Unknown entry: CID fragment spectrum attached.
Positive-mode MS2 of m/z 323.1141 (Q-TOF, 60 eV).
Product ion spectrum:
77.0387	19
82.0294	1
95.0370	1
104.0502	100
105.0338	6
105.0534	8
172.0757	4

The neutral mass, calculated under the [M+H]+ assumption, is 323.1141 - 1.0073 = 322.1068 Da.
Q: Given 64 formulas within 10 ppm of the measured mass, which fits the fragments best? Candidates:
C17H14N4O3 +0.7 ppm, 100%
C10H14N10OS -1.4 ppm, 100%
C9H18N6O5S +2.7 ppm, 100%
C14H15FN4O4 -2.8 ppm, 100%
C12H15ClN8O +3.4 ppm, 100%
Result: C17H14N4O3 (+0.7 ppm, RDBE 13). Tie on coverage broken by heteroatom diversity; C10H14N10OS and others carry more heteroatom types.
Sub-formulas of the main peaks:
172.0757 C11H10NO+, loss of C6H5N3O2
77.0387 C6H5+, loss of C11H10N4O3; phenyl
The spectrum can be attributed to 5-[(5-methyl-2-phenyl-1,3-oxazol-4-yl)methyl]-3-[(1,2-oxazol-3-yl)methyl]-1,2,4-oxadiazole, C17H14N4O3, Cc1oc(-c2ccccc2)nc1Cc1nc(Cc2ccon2)no1.
